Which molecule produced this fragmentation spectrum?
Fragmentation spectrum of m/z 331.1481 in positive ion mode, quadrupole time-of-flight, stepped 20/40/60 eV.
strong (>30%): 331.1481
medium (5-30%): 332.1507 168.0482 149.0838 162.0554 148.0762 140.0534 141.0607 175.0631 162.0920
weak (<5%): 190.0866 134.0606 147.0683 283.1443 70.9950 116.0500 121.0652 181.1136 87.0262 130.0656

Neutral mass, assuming [M+H]+: 331.1481 - 1.0073 = 330.1408 Da.
formula_candidates=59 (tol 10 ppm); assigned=C18H22N2O2S; error=+1.9 ppm; rdbe=9
Breaking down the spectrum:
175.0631 C10H9NO2+, loss of C8H14NS
168.0482 C8H10NOS+, loss of C10H13NO
162.0554 C9H8NO2+, loss of C9H15NS
149.0838 C9H11NO+, loss of C9H12NOS
148.0762 C9H10NO+, loss of C9H13NOS
141.0607 C7H11NS+, loss of C11H12NO2
140.0534 C7H10NS+, loss of C11H13NO2
Which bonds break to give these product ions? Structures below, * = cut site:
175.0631 *Oc1cccc2c1N(C(*)=O)CCC2
168.0482 *C(=O)c1sc(C(C)C)nc1C
149.0838 *Oc1cccc2c1N(*)CCC2
148.0762 *Oc1cccc2c1N(*)CCC2
We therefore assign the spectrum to COc1cccc2c1N(C(=O)c1sc(C(C)C)nc1C)CCC2, a compound of formula C18H22N2O2S.
